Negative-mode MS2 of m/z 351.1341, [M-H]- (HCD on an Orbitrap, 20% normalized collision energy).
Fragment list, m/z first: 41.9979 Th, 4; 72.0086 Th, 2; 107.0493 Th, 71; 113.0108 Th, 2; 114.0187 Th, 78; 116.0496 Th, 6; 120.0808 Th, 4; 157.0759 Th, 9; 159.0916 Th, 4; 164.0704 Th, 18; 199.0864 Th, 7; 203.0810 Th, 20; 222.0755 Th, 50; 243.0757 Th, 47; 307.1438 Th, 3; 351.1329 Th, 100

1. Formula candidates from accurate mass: C14H29N2O2PS2 (+1.6 ppm), C18H22F2N2OS (-2.0 ppm), C20H20N2O4 (-2.6 ppm); 37 CHNOPSFCl formulas within 5 ppm
2. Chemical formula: C20H20N2O4
3. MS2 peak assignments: 243.0757 C13H11N2O3-; 222.0755 C11H12NO4-; 203.0810 C11H11N2O2-; 114.0187 C4H4NO3-; 107.0493 C7H7O-
4. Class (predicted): Carboxylic acids and derivatives / Amino acids, peptides, and analogues
5. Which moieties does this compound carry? carboxylic acid, amide, benzene ring, indole
6. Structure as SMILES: Cc1ccccc1OCC(=O)NC(Cc1c[nH]c2ccccc12)C(=O)O
